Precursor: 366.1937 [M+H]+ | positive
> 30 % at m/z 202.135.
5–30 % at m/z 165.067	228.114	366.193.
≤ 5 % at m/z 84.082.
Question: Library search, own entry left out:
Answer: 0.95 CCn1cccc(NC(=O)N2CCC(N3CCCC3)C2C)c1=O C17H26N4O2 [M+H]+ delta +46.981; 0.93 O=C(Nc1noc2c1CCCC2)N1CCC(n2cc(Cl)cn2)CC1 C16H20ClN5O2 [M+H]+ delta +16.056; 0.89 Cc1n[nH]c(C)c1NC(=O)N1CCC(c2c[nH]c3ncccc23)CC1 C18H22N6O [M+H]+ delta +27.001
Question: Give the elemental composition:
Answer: C20H23N5O2
Question: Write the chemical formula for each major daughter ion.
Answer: 228.114 C13H14N3O+, 202.135 C12H16N3+, 165.067 C8H9N2O2+
Question: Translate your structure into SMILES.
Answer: O=C(Nc1noc2c1CCCC2)N1CCC(n2ncc3ccccc32)CC1
Question: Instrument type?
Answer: Bruker timsTOF Pro 2
Question: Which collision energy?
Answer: 20 eV
Question: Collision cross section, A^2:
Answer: 188.8
